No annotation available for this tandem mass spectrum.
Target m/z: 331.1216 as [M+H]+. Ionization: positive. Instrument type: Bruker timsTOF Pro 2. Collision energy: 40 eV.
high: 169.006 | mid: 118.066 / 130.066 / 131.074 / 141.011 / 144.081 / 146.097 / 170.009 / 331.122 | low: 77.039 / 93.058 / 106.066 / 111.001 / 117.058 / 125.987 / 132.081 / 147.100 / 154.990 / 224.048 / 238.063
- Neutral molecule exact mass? 330.1135
- Ion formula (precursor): C18H20ClN2O2+
- Annotate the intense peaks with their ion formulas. 169.006 C8H6ClO2+; 146.097 C10H12N+; 141.011 C7H6ClO+
- Deduce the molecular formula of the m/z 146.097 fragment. C10H12N+
- Precursor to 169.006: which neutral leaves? C10H14N2
- Molecular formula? C18H19ClN2O2
- What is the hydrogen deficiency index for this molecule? 10
- Can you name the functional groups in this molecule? amide; methoxy; benzene ring; pyridine; pyrrolidine; aryl chloride
- Elucidated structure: C1CN(C(=O)c2ccc(Cl)c(OC)c2)CC1Cc1ccncc1
